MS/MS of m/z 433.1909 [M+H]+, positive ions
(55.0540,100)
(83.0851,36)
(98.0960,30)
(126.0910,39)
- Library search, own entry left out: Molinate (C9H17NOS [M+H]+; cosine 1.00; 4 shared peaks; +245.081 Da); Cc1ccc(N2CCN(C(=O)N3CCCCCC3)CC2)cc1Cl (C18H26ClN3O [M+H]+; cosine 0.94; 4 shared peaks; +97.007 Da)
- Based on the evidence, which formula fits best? C21H28N4O4S
- PRECURSOR_FORMULA: C21H29N4O4S+
- Which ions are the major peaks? 126.0910 C7H12NO+; 98.0960 C6H12N+; 83.0851 C6H11+; 55.0540 C4H7+
- RDBE: 10
- 2D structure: CC1CCN(S(=O)(=O)c2ccc(-c3nnc(C(=O)N4CCCCCC4)o3)cc2)CC1
- Which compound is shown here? 1-(5-{4-[(4-METHYLPIPERIDIN-1-YL)SULFONYL]PHENYL}-1,3,4-OXADIAZOLE-2-CARBONYL)AZEPANE
- Which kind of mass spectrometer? Orbitrap ID-X
- Collision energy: 60% (normalized)
